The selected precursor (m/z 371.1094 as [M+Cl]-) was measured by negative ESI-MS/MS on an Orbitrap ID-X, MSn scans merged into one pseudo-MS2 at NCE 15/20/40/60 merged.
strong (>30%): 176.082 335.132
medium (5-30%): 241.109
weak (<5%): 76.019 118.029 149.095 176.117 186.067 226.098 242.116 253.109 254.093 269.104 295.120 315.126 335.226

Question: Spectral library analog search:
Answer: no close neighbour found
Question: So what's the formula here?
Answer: C16H18F2N4O2
Question: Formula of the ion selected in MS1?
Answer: C16H18ClF2N4O2-
Question: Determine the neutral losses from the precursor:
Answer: ClH (hydrogen chloride) to 335.132
Question: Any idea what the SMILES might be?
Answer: O=C(Nc1cc(C2CCCC2)[nH]n1)c1ccc(OCC(F)F)nc1
